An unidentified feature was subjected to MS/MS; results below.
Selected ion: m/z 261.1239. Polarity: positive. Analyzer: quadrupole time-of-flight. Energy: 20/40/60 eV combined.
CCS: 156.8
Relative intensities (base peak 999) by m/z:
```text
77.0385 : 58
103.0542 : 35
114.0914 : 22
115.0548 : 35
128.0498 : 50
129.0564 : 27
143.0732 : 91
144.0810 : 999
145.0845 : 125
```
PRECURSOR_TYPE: [M+H]+. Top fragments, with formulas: 144.0810 C10H10N+; 143.0732 C10H9N+; 77.0385 C6H5+. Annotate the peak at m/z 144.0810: C10H10N+. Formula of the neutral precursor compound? C14H16N2O3. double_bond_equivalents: 8. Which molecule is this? 2-[2-(1-methyl-1H-indol-3-yl)acetamido]propanoic acid. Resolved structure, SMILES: CC(NC(=O)Cc1cn(C)c2ccccc12)C(=O)O.
